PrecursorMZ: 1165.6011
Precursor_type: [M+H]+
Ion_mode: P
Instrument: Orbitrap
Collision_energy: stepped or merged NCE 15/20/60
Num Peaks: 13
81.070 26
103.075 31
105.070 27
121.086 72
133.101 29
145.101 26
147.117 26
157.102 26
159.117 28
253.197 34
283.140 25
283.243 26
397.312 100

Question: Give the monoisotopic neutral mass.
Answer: 1164.5928
Question: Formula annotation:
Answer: C56H92O25
Question: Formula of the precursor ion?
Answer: C56H93O25+
Question: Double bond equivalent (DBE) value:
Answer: 11
Question: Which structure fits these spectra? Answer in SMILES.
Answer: O(CC(CCOC1CCC2(C)C(=CCC3C2CCC2(C)C3CC3OC4(CCC(C)CO4)C(C)C32)C1)COC1OC(CO)C(OC2OC(CO)C(O)C(O)C2O)C(O)C1O)C1OC(CO)C(OC2OC(CO)C(O)C(O)C2O)C(O)C1O
Question: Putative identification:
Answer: Glyco-diosgenin
